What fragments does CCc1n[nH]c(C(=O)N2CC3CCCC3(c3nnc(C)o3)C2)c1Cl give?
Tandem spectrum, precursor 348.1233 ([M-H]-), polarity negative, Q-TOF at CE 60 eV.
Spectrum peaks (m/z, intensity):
129.0227 | 100%; 264.0900 | 86%; 291.1014 | 53%; 73.9805 | 21%; 156.0097 | 14%; 72.9729 | 13%; 198.0449 | 12%; 98.9754 | 11%; 114.0000 | 6%; 183.0209 | 5%; 93.0455 | 5%; 184.0278 | 5%; 133.0767 | 2%; 157.0190 | 2%
CCS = 186.0
